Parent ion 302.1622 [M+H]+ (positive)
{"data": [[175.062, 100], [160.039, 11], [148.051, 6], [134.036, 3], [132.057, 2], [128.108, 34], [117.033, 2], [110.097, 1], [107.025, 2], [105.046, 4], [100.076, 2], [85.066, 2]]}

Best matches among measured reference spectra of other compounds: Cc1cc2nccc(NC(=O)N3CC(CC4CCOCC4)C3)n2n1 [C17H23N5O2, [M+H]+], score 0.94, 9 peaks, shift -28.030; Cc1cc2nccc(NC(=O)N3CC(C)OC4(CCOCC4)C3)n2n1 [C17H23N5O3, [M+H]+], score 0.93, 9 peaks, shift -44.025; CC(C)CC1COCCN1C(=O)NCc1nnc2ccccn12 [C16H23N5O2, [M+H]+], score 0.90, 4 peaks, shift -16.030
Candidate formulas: C12H20FN5O3 (-0.3 ppm), C13H24N3O3P (-2.0 ppm), C15H19N5O2 (+3.5 ppm); 22 CHNOPSFCl formulas within 10 ppm
Anyone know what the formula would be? C15H19N5O2
Annotate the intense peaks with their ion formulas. 175.062 C8H7N4O+; 128.108 C7H14NO+; 105.046 C6H5N2+
Calculate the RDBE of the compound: 9
What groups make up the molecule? urea; pyrazole; pyrimidine
Connectivity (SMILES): Cc1cc2nccc(NC(=O)N3CCOCC4(CC4)C3)n2n1
Instrument: Bruker timsTOF Pro 2
Which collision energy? 20/40/60 eV combined
CCS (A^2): 172.6
